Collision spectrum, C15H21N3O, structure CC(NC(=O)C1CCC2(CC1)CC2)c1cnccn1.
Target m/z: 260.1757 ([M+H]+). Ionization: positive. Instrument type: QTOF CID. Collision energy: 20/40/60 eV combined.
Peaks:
strong (>30%): 109.102 [C8H13+] 260.177 [C15H22N3O+] 124.088 [C6H10N3+] 107.061 [C6H7N2+]
medium (5-30%): 81.071 [C6H9+] 67.056 [C5H7+] 137.097 [C9H13O+]
weak (<5%): 242.165 [C15H20N3+] 79.055 [C6H7+]
